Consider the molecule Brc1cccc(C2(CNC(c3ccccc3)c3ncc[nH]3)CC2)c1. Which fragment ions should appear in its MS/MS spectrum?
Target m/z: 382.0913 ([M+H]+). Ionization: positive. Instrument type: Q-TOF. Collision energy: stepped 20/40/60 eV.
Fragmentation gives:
103.055:21[C8H7+] 129.071:34[C10H9+] 130.066:97 130.079:60[C10H10+] 156.069:76[C10H8N2+] 157.077:999[C10H9N2+]
CCS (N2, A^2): 182.8
